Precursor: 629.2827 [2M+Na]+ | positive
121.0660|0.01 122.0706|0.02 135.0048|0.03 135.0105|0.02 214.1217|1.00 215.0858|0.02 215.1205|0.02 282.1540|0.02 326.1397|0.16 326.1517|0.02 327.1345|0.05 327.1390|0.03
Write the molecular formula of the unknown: C17H21NO4
Identify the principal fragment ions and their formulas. 214.1217 C14H16NO+; 135.0048 C5H4NaO3+
Canonical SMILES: COc1ccccc1CC1CCCN1C(=O)C1CC1C(=O)O
Give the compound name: 2-{2-[(2-methoxyphenyl)methyl]pyrrolidine-1-carbonyl}cyclopropane-1-carboxylic acid
Instrument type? Bruker timsTOF Pro 2
Collision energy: 60 eV
CCS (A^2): 246.3
